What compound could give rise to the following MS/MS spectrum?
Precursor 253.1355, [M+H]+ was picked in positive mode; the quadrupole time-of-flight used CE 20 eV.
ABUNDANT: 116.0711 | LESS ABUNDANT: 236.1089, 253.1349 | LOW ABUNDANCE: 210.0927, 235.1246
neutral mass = 252.1274
precursor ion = C13H18FN2O2+
fragments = 236.1089 C13H15FNO2+; 116.0711 C5H10NO2+
neutral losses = H3N (ammonia) to 236.1089
formula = C13H17FN2O2
rdbe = 6
groups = amide; methoxy; secondary amine; benzene ring; piperazine; aryl fluoride
smiles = COCC(=O)N1CCNC(c2cccc(F)c2)C1
